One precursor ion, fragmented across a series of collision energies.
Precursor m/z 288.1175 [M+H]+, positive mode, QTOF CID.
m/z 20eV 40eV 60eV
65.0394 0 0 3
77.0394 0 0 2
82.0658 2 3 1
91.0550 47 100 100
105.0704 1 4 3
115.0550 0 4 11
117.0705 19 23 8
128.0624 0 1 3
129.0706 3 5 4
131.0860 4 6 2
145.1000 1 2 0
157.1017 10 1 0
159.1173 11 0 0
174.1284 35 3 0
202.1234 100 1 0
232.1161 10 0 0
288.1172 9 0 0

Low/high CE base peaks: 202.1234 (C13H16NO+) / 91.0550 (C7H7+).
1. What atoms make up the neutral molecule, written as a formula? C15H17N3OS
2. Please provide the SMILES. C(c1ccccc1)C1CCN(C(=O)c2cnns2)CC1
